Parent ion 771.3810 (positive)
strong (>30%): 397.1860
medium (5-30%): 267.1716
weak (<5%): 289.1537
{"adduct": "[2M+Na]+", "neutral_mass": "374.1954", "formula": "C19H26N4O4", "groups": "amide; tertiary amine; piperidine; morpholine; furan", "smiles": "O=C(CCc1nc(-c2ccco2)no1)N1CCC(CN2CCOCC2)CC1", "instrument": "Bruker timsTOF Pro 2", "collision_energy": "stepped 20/40/60 eV", "ccs": "278.2"}
